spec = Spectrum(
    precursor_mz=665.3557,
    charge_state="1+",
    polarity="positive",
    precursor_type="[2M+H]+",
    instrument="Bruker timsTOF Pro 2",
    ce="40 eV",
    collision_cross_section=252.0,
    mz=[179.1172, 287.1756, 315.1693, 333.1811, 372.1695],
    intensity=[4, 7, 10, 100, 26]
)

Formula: C18H24N2O4
Precursor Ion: C36H49N4O8+
Fragments: 333.1811 C18H25N2O4+; 315.1693 C18H23N2O3+; 287.1756 C17H23N2O2+; 179.1172 C10H15N2O+
Smiles: CC(C)NC(=O)c1ccc(NC(=O)CC2(C(=O)O)CCCC2)cc1
